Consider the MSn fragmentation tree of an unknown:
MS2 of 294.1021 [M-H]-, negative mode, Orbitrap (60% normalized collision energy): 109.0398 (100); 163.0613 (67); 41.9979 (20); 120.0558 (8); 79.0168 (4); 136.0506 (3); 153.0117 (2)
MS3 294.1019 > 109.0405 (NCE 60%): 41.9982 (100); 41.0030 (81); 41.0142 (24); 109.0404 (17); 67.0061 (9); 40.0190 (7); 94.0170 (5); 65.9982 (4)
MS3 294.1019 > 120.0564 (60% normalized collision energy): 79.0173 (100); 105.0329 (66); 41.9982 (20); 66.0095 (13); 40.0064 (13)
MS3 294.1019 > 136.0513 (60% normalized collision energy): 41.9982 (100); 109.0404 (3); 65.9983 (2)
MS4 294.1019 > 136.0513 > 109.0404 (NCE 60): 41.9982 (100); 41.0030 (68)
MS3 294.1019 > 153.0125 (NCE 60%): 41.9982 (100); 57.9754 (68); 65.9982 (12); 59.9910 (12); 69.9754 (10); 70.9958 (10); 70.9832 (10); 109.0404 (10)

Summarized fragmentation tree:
C12H16N5O2S- -(C7H11N3OS)-> C5H5N2O-
C12H16N5O2S- -(C6H10N2O2S)-> C6H6N3-
C12H16N5O2S- -(C6H10N2OS)-> C6H6N3O- -(CHN)-> C5H5N2O-
C12H16N5O2S- -(C6H11N3O)-> C6H5N2OS-
Proposed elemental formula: C12H17N5O2S. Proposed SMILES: COC(C)(C)c1nsc(NCc2nc(C)cc(=O)[nH]2)n1.
